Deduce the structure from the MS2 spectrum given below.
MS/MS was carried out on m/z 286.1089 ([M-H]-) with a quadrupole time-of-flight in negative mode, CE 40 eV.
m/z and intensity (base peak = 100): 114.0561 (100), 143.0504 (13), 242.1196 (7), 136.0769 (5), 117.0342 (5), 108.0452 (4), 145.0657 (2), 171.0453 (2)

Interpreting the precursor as [M-H]- gives M = 286.1089 + 1.0073, i.e. 287.1162 Da.
For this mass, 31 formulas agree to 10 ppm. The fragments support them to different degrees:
C9H17N7O2S -0.9 ppm, 100%
C16H17NO4 +1.5 ppm, 100%
C10H18N5O3P +5.1 ppm, 100%
C9H14FN7O3 +6.8 ppm, 100%
Rather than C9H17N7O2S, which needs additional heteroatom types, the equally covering C16H17NO4 is selected (+1.5 ppm, RDBE 9).
Major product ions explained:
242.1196 C15H16NO2-, loss of carbon dioxide (CO2)
143.0504 C10H7O-, loss of C6H9NO3
136.0769 C8H10NO-, loss of C8H6O3
117.0342 C8H5O-, loss of C8H11NO3
114.0561 C5H8NO2-, loss of C11H8O2
108.0452 C6H6NO-, loss of C10H10O3
Fragment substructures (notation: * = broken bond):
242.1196 *C1CCCN1C(=O)CCc1cc2ccccc2o1
143.0504 *CCc1cc2ccccc2o1
117.0342 *c1cc2ccccc2o1
114.0561 *N1CCCC1C(=O)O
The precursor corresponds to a C16H17NO4 species with structure O=C(O)C1CCCN1C(=O)CCc1cc2ccccc2o1.
Can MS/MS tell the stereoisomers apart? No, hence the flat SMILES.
